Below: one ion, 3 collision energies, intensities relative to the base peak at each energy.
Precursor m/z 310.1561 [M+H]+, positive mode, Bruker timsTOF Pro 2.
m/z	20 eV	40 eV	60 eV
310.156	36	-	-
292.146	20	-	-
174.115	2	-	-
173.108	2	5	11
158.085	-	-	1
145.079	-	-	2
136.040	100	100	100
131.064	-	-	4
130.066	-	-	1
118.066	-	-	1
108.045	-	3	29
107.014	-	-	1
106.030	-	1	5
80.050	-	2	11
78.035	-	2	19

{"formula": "C18H19N3O2", "name": "3-(4-cyclopropyl-1,2,3,4-tetrahydroquinoxaline-1-carbonyl)-1-methyl-1,2-dihydropyridin-2-one", "smiles": "c1ccc2c(c1)N(C(=O)c1cccn(C)c1=O)CCN2C1CC1"}
